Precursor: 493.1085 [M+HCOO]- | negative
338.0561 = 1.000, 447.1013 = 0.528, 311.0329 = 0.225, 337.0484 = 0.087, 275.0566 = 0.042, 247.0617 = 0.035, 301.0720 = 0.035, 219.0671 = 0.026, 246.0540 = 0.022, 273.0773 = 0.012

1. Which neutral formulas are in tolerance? C24H18ClFN4O2 (+0.1 ppm), C20H23ClF2O7 (+0.6 ppm), C22H22FO7P (+3.5 ppm); 167 CHNOPSFCl formulas within 5 ppm
2. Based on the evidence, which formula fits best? C24H18ClFN4O2
3. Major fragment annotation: 447.1013 C24H17ClFN4O2-, 337.0484 C17H10ClN4O2-, 311.0329 C15H8ClN4O2-, 301.0720 C17H9N4O2-, 275.0566 C15H7N4O2-
4. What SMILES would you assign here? C=CC(=O)Nc1ccc2ncnc(Nc3ccc(OCc4cccc(F)c4)c(Cl)c3)c2c1
5. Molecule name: Allitinib
6. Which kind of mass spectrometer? Orbitrap ID-X, MSn scans merged into one pseudo-MS2
7. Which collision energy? NCE 15/20/40/60 merged
